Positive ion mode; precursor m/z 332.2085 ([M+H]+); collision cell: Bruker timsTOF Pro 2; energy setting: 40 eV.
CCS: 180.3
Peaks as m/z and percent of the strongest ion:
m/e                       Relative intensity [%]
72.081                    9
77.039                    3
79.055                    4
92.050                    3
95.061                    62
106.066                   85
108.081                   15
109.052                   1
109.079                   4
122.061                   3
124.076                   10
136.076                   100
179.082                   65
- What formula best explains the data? C17H25N5O2
- Which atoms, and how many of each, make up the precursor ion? C17H26N5O2+
- MS2 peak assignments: 179.082 C9H11N2O2+; 136.076 C8H10NO+; 108.081 C7H10N+; 106.066 C7H8N+; 95.061 C5H7N2+
- Translate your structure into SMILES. CCCN(Cc1cnn(C)c1)C(=O)NCc1ccc(C)nc1OC
